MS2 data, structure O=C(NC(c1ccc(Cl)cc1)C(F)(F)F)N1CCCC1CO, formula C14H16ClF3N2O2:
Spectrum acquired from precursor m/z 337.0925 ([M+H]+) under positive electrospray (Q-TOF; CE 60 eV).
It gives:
82.0656:5[C5H8N+] 84.0811:40[C5H10N+] 85.0650:4[C5H9O+] 102.0918:14[C5H12NO+] 107.0300:2 143.0066:100 193.0029:17[C8H5ClF3+]
